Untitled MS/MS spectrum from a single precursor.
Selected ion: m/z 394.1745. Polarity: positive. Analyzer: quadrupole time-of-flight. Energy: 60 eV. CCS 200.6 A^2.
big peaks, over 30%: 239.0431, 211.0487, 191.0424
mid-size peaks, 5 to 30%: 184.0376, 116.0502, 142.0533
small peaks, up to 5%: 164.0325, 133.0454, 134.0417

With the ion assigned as [M+H]+, the free molecule has mass 394.1745 - 1.0073 = 393.1672.
Formula: C20H22F3N3O2, +2.1 ppm, RDBE 10 (one of 100 candidates at 10 ppm).
The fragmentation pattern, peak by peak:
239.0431 C11H6F3N2O+, loss of C9H17NO
211.0487 C10H6F3N2+, loss of C10H17NO2
Structural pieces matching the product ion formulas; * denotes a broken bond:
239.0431 *C(=O)c1ccc(-n2ccc(C(F)(F)F)n2)cc1
211.0487 *c1ccc(-n2ccc(C(F)(F)F)n2)cc1
What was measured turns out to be c1cc(C(=O)N2CCC3(CCOCC3)CC2)ccc1-n1ccc(C(F)(F)F)n1, i.e. C20H22F3N3O2.
